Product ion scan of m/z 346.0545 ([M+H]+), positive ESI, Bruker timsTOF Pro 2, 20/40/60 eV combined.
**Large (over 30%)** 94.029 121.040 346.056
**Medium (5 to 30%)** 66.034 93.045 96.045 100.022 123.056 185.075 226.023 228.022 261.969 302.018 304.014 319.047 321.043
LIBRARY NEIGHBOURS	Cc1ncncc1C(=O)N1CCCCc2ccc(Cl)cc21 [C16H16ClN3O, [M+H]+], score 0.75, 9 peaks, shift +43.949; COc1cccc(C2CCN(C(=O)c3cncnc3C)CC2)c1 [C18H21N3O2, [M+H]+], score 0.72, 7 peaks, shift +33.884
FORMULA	C16H16BrN3O
GROUPS	amide, benzene ring, pyrimidine, aryl bromide
SMILES	Cc1ncncc1C(=O)N1CCCCc2cc(Br)ccc21
NAME	7-bromo-1-(4-methylpyrimidine-5-carbonyl)-2,3,4,5-tetrahydro-1H-1-benzazepine
